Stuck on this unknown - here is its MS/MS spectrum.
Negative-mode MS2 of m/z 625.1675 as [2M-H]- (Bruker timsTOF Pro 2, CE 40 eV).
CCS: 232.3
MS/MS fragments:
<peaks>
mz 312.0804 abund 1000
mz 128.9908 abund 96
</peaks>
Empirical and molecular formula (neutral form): C15H17ClFNO3. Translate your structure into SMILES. O=C(O)CCC1CCCN(C(=O)c2cc(Cl)ccc2F)C1.
